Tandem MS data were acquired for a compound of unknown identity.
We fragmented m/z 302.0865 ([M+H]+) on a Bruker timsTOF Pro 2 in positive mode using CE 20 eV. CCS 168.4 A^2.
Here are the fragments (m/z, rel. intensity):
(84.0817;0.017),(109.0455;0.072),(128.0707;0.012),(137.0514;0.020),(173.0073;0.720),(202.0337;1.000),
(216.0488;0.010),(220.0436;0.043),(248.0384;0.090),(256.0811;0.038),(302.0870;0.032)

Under [M+H]+, neutral M equals 302.0865 - 1.0073 = 301.0792 Da.
42 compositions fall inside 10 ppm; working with C13H16FNO4S (+2.7 ppm; RDBE 6).
Product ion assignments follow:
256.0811 C12H15FNO2S+, loss of formic acid (or H2O + CO) (CH2O2)
248.0384 C9H11FNO4S+, loss of C4H6
220.0436 C8H11FNO3S+, loss of C5H6O
202.0337 C8H9FNO2S+, loss of C5H8O2
173.0073 C7H6FO2S+, loss of C6H11NO2
109.0455 C7H6F+, loss of C6H11NO4S; fluorobenzyl
Portions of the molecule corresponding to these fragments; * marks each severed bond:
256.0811 *CN(C1CCC1)S(=O)(=O)c1ccc(F)c(C)c1
248.0384 *N(CC(=O)O)S(=O)(=O)c1ccc(F)c(C)c1
202.0337 *CN(*)S(=O)(=O)c1ccc(F)c(C)c1
173.0073 *S(=O)(=O)c1ccc(F)c(C)c1
Everything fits 2-(N-cyclobutyl-4-fluoro-3-methylbenzenesulfonamido)acetic acid, C13H16FNO4S, SMILES Cc1cc(S(=O)(=O)N(CC(=O)O)C2CCC2)ccc1F.
